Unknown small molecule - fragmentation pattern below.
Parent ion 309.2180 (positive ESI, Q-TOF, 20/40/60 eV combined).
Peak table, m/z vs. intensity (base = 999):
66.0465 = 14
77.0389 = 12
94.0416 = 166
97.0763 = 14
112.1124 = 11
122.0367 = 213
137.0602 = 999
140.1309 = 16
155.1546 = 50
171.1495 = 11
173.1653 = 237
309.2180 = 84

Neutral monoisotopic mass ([M+H]+): 309.2180 - 1.0073 = 308.2107 Da
Within 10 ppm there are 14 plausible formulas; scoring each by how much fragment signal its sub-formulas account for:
C17H28N2O3 +2.4 ppm, 100%
C12H29ClN6O +5.1 ppm, 88%
C11H29N6O2P +5.7 ppm, 32%
C10H25FN8O2 +7.4 ppm, 42%
C12H26F2N6O -9.4 ppm, 30%
With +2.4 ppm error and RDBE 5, C17H28N2O3 fits the fragments better than the alternatives.
Candidate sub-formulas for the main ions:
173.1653 C9H21N2O+, loss of C8H8O2
155.1546 C9H19N2+, loss of C8H10O3
137.0602 C8H9O2+, loss of C9H20N2O
122.0367 C7H6O2+, loss of C10H23N2O
94.0416 C6H6O+, loss of C11H23N2O2
Annotation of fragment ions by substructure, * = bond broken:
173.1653 *N1CCN(CC(C)(C)O)CC1C
155.1546 *N1CCN(CC(*)(C)C)CC1C
137.0602 *Cc1ccc(O)c(OC)c1
122.0367 *c1ccc(O)c(OC)c1
All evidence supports C17H28N2O3 with the connectivity COc1cc(CN2CCN(CC(C)(C)O)CC2C)ccc1O.
